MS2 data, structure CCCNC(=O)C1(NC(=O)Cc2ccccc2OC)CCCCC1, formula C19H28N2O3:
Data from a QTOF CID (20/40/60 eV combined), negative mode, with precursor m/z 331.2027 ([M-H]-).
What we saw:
above 30% of base peak:
183.1500 209.1302
5-30%:
106.0420 209.1249 331.1990
below 5%:
119.0505 147.0452
Collision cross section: 180.5
